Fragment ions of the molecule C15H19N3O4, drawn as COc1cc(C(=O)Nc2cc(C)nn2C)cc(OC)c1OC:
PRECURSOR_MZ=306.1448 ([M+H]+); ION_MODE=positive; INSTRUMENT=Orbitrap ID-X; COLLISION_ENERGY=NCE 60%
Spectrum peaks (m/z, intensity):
strong (>30%): 195.065 [C10H11O4+] 152.047 [C8H8O3+] 139.075 [C8H11O2+]
medium (5-30%): 167.070 [C9H11O3+] 124.052 [C7H8O2+] 109.065 [C7H9O+] 81.033 79.054
